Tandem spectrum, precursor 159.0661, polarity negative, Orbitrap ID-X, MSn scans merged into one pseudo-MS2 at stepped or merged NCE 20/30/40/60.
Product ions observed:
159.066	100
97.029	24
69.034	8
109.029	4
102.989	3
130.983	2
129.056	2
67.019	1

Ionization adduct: [M-H]-
Computed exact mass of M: 160.0736
Formula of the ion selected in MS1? C7H11O4-
Assigned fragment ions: 109.029 C6H5O2-, 97.029 C5H5O2-, 69.034 C4H5O-
Give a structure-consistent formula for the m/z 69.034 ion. C4H5O-
Seeing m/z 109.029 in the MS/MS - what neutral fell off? CH6O2
Neutral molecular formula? C7H12O4
Rings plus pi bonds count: 2
What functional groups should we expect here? carboxylic acid, methoxy
Molecular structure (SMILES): COC(C(=O)O)C1CCOC1
